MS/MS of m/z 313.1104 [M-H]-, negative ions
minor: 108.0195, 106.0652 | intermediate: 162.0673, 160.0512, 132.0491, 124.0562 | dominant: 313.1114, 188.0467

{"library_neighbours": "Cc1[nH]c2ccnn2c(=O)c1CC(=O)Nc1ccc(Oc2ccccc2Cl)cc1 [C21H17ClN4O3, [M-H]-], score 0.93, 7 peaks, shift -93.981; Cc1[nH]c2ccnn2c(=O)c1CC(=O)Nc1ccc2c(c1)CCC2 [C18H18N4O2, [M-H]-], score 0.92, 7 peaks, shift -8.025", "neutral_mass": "314.1179", "formula": "C16H15FN4O2", "smiles": "O=C(Cc1c(C)[nH]c2ccnn2c1=O)Nc1ccc(F)cc1C", "instrument": "Bruker timsTOF Pro 2", "collision_energy": "stepped 20/40/60 eV", "ccs": "181.8"}
